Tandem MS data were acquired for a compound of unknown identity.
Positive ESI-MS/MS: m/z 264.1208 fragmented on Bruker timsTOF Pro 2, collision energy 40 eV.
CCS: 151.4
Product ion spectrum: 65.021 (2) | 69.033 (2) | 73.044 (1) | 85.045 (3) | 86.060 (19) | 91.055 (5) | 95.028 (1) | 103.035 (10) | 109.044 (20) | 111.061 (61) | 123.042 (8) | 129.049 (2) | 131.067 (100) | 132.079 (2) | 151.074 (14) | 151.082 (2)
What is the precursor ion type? [M+H-H2O]+. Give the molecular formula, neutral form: C12H18F3NO3. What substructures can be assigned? carboxylic acid; amide; trifluoromethyl. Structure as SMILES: CC(CNC(=O)C1CCCCC1C(F)(F)F)C(=O)O.
